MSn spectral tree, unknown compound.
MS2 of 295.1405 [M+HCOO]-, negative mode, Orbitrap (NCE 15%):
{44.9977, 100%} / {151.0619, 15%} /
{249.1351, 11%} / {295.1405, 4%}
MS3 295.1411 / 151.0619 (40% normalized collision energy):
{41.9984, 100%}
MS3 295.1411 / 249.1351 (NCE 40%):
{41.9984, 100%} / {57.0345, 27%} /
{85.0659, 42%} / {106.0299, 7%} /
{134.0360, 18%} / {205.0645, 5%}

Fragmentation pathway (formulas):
C13H19N4O4-, minus C7H12O3 gives C6H7N4O-
C13H19N4O4-, minus CH2O2 gives C12H17N4O2-
What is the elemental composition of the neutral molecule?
C12H18N4O2
Propose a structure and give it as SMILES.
O=C(NCCC1(O)CCC1)NCc1cccnn1
